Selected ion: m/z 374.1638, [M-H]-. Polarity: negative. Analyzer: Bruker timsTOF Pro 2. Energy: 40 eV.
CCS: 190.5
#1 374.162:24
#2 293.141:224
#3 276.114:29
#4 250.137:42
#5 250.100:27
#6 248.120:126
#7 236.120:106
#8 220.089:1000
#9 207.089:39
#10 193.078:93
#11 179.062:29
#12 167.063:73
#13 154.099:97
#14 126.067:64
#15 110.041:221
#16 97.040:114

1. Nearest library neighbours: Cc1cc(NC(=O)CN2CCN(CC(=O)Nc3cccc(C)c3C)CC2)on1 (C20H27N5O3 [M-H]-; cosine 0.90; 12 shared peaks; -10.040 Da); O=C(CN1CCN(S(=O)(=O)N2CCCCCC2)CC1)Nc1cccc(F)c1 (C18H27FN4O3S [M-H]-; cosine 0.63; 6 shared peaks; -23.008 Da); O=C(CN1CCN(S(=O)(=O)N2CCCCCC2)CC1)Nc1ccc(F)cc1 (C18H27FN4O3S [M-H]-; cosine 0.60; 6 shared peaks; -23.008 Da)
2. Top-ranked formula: C18H22FN5O3
3. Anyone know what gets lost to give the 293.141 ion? C4H3NO
4. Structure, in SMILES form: Cc1cc(NC(=O)CN2CCN(CC(=O)Nc3ccc(F)cc3)CC2)on1
